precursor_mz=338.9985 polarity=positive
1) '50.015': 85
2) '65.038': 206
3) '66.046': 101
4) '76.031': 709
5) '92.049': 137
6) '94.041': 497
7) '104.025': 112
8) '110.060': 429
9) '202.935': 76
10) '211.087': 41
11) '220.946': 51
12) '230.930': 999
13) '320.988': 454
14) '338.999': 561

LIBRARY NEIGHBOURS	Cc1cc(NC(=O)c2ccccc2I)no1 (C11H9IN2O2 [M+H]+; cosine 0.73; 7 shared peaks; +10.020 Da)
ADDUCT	[M+H]+
FORMULA	C13H11IN2O
NEUTRAL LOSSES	H2O (water) to 320.988
SMILES	Cc1cccnc1NC(=O)c1ccccc1I
INSTRUMENT	Orbitrap ID-X, MSn scans merged into one pseudo-MS2
COLLISION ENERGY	merged NCE 20/30/40/60
